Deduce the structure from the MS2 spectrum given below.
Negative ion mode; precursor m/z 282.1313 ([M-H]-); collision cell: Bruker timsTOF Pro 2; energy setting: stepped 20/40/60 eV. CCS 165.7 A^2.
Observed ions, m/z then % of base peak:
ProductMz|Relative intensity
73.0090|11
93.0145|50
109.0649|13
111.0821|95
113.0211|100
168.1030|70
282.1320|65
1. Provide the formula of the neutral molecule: C15H19F2NO2
2. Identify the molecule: 2,3-difluoro-N-[(2-hydroxy-1-methylcyclohexyl)methyl]benzamide
3. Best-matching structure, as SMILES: C(=O)(NCC1(C)CCCCC1O)c1cccc(F)c1F
